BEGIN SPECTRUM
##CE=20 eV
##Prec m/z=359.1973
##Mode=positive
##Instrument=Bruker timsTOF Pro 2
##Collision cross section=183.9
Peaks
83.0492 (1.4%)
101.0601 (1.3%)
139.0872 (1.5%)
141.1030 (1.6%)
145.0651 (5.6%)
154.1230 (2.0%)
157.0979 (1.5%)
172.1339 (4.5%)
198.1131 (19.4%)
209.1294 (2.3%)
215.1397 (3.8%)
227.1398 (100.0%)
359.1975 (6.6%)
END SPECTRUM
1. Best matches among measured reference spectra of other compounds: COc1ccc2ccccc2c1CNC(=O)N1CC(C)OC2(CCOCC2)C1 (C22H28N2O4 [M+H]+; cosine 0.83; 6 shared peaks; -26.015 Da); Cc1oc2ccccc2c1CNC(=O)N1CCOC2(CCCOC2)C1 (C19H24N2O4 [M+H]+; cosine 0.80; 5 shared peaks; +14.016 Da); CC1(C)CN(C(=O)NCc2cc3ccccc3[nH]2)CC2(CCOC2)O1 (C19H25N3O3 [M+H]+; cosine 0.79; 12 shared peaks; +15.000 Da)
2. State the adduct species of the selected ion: [M+H]+
3. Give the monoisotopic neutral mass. 358.1893
4. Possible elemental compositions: C14H32Cl2N4O2 (-0.6 ppm), C20H26N2O4 (+2.1 ppm), C20H29ClF2O (+7.0 ppm); 54 CHNOPSFCl formulas within 10 ppm
5. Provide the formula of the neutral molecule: C20H26N2O4
6. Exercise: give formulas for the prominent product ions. 227.1398 C11H19N2O3+; 198.1131 C10H16NO3+; 145.0651 C10H9O+
7. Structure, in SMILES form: Cc1oc2ccccc2c1CNC(=O)N1CC(C)(C)OC2(CCOC2)C1
